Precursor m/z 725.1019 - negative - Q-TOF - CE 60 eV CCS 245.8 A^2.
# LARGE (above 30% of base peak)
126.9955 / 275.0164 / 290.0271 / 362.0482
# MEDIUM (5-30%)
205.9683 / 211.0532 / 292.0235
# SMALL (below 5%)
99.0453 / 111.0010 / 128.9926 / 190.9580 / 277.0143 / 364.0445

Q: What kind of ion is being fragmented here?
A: [2M-H]-
Q: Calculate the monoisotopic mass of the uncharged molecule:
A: 363.0543
Q: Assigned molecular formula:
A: C14H18ClNO6S
Q: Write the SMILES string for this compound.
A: CC(NS(=O)(=O)c1cc(Cl)ccc1OCC1CCOC1)C(=O)O
